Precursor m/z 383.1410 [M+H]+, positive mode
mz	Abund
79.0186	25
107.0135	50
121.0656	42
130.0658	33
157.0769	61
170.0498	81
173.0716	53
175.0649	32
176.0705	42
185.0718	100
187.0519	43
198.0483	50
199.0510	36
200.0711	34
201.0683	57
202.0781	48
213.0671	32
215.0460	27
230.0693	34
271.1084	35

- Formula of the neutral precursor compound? C21H19FN2O4
- Product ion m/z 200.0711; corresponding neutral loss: C9H10FNO2
- Predicted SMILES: O=c1ccc(-c2ccc3c(c2)OCCCO3)nn1CCOc1ccc(F)cc1
- Instrument: Bruker timsTOF Pro 2
- Which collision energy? 60 eV
- Collision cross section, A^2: 195.4
